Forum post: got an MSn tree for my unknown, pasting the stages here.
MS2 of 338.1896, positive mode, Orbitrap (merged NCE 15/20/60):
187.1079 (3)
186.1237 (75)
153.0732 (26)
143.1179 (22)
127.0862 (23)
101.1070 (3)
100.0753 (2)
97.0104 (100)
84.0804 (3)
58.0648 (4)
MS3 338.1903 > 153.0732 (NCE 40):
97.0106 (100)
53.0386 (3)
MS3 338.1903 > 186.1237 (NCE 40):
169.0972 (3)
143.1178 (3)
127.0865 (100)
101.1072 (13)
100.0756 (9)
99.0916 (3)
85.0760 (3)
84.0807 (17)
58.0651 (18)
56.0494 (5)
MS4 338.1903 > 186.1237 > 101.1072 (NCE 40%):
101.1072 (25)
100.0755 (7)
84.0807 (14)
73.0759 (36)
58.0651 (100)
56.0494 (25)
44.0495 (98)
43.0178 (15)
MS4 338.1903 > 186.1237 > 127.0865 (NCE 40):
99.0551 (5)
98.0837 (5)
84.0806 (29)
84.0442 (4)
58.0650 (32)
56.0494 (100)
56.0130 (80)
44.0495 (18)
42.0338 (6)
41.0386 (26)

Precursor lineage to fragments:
C17H28N3O2S+ -(C8H15N3O2)-> C9H13S+
C17H28N3O2S+ -(C9H12S)-> C8H16N3O2+ -(C3H3NO2)-> C5H13N2+
C17H28N3O2S+ -(C9H12S)-> C8H16N3O2+ -(C2H5NO)-> C6H11N2O+
Q: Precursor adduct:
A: [M+H]+
Q: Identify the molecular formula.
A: C17H27N3O2S
Q: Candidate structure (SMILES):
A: CC(=O)N1CCCN(C(=O)NC(CC(C)C)c2cccs2)CC1
